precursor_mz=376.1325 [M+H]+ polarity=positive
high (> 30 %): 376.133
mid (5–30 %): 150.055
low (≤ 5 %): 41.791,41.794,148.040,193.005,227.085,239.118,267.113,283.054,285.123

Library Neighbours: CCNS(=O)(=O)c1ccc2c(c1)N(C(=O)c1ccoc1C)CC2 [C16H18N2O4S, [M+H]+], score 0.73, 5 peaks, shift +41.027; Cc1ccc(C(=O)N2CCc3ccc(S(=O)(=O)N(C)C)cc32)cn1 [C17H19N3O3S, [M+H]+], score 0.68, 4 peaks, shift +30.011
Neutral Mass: 375.1253
Formula: C18H21N3O4S
Precursor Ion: C18H22N3O4S+
Fragments: 150.055 C8H8NO2+
Rdbe: 10
Smiles: c1(OC)ccc(CC(=O)N2CCc3ccc(S(=O)(=O)NCC)cc32)nc1
Instrument: Orbitrap ID-X
Collision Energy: NCE 20
